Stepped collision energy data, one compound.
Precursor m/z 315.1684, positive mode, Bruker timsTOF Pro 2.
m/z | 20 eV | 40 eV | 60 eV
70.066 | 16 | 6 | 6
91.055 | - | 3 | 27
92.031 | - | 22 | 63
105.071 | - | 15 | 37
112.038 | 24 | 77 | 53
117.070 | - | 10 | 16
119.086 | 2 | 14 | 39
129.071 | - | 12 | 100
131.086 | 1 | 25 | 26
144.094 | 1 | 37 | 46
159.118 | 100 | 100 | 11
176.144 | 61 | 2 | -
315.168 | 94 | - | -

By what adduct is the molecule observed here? [M+H]+
Fragment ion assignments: 131.086 C10H11+, 117.070 C9H9+, 112.038 C3H5F3N+, 92.031 C3H4F2N+, 70.066 C4H8N+
Q: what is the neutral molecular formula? C16H21F3N2O
Which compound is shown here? 1-[2-(2,5-dimethylphenyl)pyrrolidin-1-yl]-2-[(2,2,2-trifluoroethyl)amino]ethan-1-one
Proposed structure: Cc1ccc(C)c(C2CCCN2C(=O)CNCC(F)(F)F)c1
